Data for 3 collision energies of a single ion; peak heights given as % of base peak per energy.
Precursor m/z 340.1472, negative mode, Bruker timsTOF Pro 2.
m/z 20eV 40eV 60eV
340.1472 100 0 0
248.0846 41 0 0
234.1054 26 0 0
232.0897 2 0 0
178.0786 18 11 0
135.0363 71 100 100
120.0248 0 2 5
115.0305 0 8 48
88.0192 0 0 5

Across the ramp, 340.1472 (C19H19FN3O2-) is the base peak at the low end and 135.0363 (C7H4FN2-) at the high end.
Precursor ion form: [M-H]-. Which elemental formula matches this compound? C19H20FN3O2. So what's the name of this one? 2-(benzyloxy)-N-{2-[(2-cyano-3-fluorophenyl)amino]ethyl}propanamide. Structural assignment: CC(OCc1ccccc1)C(=O)NCCNc1cccc(F)c1C#N.
